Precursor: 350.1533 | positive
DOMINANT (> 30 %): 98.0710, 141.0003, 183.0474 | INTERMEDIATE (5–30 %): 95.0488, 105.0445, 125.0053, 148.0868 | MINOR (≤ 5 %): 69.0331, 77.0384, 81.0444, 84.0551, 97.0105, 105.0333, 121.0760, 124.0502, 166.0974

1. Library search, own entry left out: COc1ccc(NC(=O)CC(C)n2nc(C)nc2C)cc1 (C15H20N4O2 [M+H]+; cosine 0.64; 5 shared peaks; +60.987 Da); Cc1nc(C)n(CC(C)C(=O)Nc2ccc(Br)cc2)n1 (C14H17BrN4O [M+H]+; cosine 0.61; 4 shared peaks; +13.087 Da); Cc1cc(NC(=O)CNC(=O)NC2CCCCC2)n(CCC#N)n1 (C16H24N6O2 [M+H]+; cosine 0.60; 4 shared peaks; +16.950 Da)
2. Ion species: [M+H]+
3. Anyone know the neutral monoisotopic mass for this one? 349.1460
4. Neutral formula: C17H23N3O3S
5. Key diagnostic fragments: 77.0384 = phenyl
6. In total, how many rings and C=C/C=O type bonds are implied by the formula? 8
7. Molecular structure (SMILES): Cc1cc(NC(=O)CCCS(=O)(=O)c2ccccc2)n(C(C)C)n1
8. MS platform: Orbitrap ID-X
9. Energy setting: NCE 60%
